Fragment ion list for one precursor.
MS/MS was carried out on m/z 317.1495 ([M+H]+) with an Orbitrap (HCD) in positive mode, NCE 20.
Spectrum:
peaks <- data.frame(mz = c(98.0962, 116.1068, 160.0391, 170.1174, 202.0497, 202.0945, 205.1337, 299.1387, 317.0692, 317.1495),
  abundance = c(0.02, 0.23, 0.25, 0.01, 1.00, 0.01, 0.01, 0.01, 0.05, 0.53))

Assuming [M+H]+, subtracting the adduct gives 317.1495 - 1.0073 = 316.1422 Da for the neutral.
Candidates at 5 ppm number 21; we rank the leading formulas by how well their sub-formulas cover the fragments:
C17H20N2O4 -0.3 ppm, 100%
C8H22FN6O4P -0.6 ppm, 99%
C15H22F2N2OS +0.4 ppm, 83%
The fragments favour C17H20N2O4 (-0.3 ppm; RDBE 9).
Formulas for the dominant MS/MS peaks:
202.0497 C11H8NO3+, loss of C6H13NO
160.0391 C9H6NO2+, loss of C8H15NO2
116.1068 C6H14NO+, loss of C11H7NO3
Suggested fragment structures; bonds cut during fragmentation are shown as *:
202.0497 *C(=O)CCN1C(=O)c2ccccc2C1=O
160.0391 *CN1C(=O)c2ccccc2C1=O
116.1068 *N1CC(C)OC(C)C1
These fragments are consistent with 2-[3-(2,6-Dimethyl-morpholin-4-yl)-3-oxo-propyl]-isoindole-1,3-dione, C17H20N2O4 (C(=O)(CCN1C(=O)c2ccccc2C1=O)N1CC(C)OC(C)C1).
